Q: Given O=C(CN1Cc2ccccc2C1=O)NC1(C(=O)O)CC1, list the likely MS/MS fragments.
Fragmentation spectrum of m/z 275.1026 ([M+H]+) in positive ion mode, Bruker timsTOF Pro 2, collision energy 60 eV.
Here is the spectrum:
[89.0385 77]
[90.0465 123]
[91.0543 1000]
[117.0576 90]
[118.0425 74]
[118.0648 74]
[119.0494 145]
[146.0604 551]
Ion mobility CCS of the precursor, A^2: 159.9
